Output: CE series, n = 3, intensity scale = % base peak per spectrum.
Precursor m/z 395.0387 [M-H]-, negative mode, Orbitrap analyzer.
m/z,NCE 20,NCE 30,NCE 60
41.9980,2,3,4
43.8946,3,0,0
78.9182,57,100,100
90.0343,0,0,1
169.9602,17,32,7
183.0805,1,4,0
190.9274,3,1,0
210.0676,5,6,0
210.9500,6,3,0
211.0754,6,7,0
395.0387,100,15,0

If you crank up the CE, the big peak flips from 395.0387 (C20H16BrN2O2-) to 78.9182 (Br-).
1. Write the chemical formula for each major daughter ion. 169.9602 C6H5BrN-; 78.9182 Br-
2. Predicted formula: C20H17BrN2O2
3. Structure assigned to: N'-(2-bromophenyl)-2-hydroxy-2,2-diphenylacetohydrazide
4. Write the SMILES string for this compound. O=C(NNc1ccccc1Br)C(O)(c1ccccc1)c1ccccc1
